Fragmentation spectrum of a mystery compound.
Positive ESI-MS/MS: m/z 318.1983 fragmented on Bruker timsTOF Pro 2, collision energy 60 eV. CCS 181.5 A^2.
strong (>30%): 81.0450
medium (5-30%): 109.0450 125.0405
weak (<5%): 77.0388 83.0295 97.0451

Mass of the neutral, [M+H]+ basis: 318.1983 - 1.0073 = 317.1910 Da
Accurate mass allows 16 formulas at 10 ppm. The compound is C18H24FN3O (+2.2 ppm, 8 rings plus double bonds).
Interpretation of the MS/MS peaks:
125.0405 C7H6FO+, loss of C11H19N3
109.0450 C7H6F+, loss of C11H19N3O; fluorobenzyl
81.0450 C4H5N2+, loss of C14H20FNO
These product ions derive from CC(C)(C)n1cc(CNC2CCCOc3ccc(F)cc32)cn1, molecular formula C18H24FN3O.
